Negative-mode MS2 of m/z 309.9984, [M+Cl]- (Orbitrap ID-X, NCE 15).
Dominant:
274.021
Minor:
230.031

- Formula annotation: C10H13NO4S2
- Which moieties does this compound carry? carboxylic acid; sulfonamide; piperidine; thiophene
- Annotated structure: O=C(O)C1CCN(S(=O)(=O)c2cccs2)CC1
